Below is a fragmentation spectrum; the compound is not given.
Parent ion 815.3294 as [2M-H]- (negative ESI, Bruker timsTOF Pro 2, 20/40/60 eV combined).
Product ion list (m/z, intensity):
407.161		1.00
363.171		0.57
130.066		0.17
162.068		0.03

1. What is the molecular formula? C23H24N2O5
2. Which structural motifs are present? carboxylic acid, amide, methoxy, benzene ring, indole
3. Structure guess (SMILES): C1(CC(=O)O)c2cc(OC)c(OC)cc2CCN1C(=O)c1cc2ccccc2n1C
4. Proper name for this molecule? 2-[6,7-dimethoxy-2-(1-methyl-1H-indole-2-carbonyl)-1,2,3,4-tetrahydroisoquinolin-1-yl]acetic acid
